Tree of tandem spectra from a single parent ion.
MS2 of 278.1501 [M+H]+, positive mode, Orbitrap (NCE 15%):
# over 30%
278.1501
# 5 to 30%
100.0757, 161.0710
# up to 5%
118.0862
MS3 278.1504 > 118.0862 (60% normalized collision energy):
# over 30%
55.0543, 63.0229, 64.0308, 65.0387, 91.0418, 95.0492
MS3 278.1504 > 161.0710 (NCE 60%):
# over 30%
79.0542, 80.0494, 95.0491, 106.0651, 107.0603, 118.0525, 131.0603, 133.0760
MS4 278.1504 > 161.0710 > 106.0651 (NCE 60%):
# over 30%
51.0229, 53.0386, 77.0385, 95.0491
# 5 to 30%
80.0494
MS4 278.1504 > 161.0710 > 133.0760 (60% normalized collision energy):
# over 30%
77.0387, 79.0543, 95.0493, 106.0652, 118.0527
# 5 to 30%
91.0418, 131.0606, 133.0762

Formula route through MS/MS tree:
C14H20N3O3+ -(C9H8N2O)-> C5H12NO2+
C14H20N3O3+ -(C5H11NO2)-> C9H9N2O+ -(C2HNO)-> C7H8N+
C14H20N3O3+ -(C5H11NO2)-> C9H9N2O+ -(CO)-> C8H9N2+
Question: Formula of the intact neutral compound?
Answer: C14H19N3O3
Question: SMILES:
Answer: O=C(O)CCCCNC(=O)C1CCc2ncncc2C1
